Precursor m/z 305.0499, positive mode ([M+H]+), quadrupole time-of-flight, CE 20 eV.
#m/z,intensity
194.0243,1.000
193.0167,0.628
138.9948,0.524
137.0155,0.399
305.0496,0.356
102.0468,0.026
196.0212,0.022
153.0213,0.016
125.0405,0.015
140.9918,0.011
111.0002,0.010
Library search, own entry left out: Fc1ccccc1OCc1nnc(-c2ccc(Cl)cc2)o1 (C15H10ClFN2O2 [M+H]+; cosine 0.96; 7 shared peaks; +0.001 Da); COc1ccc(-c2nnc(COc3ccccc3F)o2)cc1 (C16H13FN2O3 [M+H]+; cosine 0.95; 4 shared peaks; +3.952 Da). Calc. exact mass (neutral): 304.0415. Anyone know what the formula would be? C15H10ClFN2O2. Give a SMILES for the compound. Fc1ccccc1OCc1nnc(-c2cccc(Cl)c2)o1.
